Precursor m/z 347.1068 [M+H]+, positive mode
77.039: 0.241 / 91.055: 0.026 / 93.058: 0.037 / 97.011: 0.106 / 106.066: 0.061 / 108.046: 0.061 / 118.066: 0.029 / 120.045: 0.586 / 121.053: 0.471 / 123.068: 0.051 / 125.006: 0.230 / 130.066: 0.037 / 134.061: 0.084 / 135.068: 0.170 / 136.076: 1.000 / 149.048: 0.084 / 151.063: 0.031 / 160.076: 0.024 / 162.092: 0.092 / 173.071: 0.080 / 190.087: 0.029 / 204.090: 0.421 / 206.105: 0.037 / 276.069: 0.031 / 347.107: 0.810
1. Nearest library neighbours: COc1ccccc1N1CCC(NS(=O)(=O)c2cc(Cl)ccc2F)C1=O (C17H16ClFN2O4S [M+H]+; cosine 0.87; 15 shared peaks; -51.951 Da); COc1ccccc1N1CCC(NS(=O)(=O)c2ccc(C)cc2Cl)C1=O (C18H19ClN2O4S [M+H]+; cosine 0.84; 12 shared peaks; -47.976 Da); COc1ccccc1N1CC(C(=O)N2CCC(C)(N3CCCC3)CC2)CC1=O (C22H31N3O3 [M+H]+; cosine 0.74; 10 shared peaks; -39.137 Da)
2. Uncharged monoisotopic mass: 346.0987
3. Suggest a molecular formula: C17H18N2O4S
4. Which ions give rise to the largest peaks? 204.090 C11H12N2O2+; 136.076 C8H10NO+; 121.053 C7H7NO+; 120.045 C7H6NO+; 77.039 C6H5+
5. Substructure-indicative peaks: 77.039 = phenyl
6. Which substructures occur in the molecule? lactam; methoxy; sulfonamide; benzene ring
7. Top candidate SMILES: COc1ccccc1N1CCC(NS(=O)(=O)c2ccccc2)C1=O
8. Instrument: Bruker timsTOF Pro 2
9. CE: stepped 20/40/60 eV
10. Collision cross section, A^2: 178.7
